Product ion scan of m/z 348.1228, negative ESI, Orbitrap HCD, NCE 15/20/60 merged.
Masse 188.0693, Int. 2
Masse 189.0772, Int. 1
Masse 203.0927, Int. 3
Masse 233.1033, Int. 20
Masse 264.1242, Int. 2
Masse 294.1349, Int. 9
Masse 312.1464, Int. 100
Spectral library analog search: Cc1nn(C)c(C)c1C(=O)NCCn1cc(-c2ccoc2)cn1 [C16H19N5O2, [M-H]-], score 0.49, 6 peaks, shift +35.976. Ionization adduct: [M+Cl]-. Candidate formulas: C16H19N5O2 (-1.5 ppm), C8H21ClFN9O (-2.4 ppm), C13H25F2NO3S (+3.4 ppm); 13 CHNOPSFCl formulas within 5 ppm. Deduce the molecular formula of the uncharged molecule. C16H19N5O2. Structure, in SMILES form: C1CN(c2nc(C)c(NC(=O)c3ccncc3)c(C)n2)CCO1.
